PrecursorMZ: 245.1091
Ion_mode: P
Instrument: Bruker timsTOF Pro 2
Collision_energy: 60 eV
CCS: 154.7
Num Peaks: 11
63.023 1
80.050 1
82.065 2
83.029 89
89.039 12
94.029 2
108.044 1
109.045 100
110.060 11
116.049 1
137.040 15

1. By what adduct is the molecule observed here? [M+H]+
2. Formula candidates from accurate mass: C14H13FN2O (+2.6 ppm), C13H18ClFO (-4.9 ppm), C17H12N2 (+7.3 ppm); 15 CHNOPSFCl formulas within 10 ppm
3. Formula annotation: C14H13FN2O
4. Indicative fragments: 109.045 = fluorobenzyl
5. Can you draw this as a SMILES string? Cc1ccc(F)c(C(=O)Nc2ccncc2C)c1
